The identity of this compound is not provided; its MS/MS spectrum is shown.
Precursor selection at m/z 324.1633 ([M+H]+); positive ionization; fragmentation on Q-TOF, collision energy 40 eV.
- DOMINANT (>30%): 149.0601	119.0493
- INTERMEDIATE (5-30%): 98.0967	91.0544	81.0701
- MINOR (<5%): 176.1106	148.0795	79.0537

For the [M+H]+ case the neutral comes to 324.1633 - 1.0073 = 323.1560 Da.
Mass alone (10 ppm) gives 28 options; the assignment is C17H25NO3S, error +1.6 ppm, RDBE 6.
Sub-formulas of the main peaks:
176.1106 C8H18NOS+, loss of C9H8O2
149.0601 C9H9O2+, loss of C8H17NOS
119.0493 C8H7O+, loss of C9H19NO2S
98.0967 C6H12N+, loss of C11H14O3S
91.0544 C7H7+, loss of C10H19NO3S; benzyl/tropylium
81.0701 C6H9+, loss of C11H17NO3S
Assigned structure CCS(=O)C1CCCCC1NC(C)c1ccc2c(c1)OCO2; molecular formula C17H25NO3S.
